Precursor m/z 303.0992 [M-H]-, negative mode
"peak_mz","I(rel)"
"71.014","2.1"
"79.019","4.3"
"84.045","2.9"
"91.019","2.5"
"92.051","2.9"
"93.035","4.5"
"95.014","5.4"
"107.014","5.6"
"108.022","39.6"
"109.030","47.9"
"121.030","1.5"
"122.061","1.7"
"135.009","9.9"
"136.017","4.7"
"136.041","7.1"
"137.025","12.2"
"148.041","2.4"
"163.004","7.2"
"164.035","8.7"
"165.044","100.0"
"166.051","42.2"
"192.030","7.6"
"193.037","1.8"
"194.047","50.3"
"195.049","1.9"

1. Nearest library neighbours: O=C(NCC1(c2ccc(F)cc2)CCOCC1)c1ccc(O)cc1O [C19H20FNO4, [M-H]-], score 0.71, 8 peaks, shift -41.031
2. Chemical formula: C15H16N2O5
3. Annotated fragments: 194.047 C9H8NO4-; 137.025 C7H5O3-; 135.009 C7H3O3-; 109.030 C6H5O2-; 108.022 C6H4O2-
4. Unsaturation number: 9
5. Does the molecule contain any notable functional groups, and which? amide; phenol; benzene ring
6. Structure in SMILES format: CCc1nocc1CN(C)C(=O)c1cc2c(cc1O)OCO2
7. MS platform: Bruker timsTOF Pro 2
8. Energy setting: 40 eV
9. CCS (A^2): 170.0
